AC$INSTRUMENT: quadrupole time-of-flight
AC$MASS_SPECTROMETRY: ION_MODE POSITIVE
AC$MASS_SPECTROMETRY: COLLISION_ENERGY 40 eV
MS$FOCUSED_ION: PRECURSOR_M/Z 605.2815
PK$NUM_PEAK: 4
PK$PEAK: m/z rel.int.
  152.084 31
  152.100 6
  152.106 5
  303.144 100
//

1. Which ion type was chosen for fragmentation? [2M+H]+
2. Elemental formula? C15H18N4O3
3. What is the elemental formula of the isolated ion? C30H37N8O6+
4. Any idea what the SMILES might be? c1cc(CNC(=O)Nc2c(C)nn(C)c2C)cc(C(=O)O)c1
